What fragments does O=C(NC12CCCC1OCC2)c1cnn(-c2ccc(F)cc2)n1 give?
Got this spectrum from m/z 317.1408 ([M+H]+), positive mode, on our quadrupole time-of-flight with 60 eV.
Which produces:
Intense [>30%]: m/z 77.040, 91.055, 107.030, 134.041, 135.036, 190.042
Moderate [5-30%]: m/z 83.030, 83.086, 93.071, 95.030, 108.025
Faint [<5%]: m/z 81.072
CCS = 174.4
